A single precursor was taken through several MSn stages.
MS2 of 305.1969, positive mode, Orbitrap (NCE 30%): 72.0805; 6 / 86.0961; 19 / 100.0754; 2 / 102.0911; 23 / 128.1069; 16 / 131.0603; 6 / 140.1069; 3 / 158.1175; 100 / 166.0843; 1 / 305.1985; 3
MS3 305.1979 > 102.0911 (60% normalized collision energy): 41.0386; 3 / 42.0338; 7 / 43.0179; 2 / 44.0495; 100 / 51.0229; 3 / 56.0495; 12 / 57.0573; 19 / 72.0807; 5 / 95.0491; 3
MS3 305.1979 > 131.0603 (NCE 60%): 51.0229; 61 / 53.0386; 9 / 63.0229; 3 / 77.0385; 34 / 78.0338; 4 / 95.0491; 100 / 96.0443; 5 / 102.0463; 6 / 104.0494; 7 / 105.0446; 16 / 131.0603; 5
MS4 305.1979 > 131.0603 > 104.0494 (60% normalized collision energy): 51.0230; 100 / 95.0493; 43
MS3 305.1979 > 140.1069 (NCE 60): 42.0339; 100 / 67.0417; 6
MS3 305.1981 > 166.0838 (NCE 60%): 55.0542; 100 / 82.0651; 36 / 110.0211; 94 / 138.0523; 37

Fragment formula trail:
C16H25N4O2+ -(C11H13N3O)-> C5H12NO+
C16H25N4O2+ -(C8H18N2O2)-> C8H7N2+ -(CHN)-> C7H6N+
C16H25N4O2+ -(C8H11N3O)-> C8H14NO+
ADDUCT	[M+H]+
FORMULA	C16H24N4O2
SMILES	CC1COCC(CO)(CNCc2cccc3[nH]ncc23)N1C
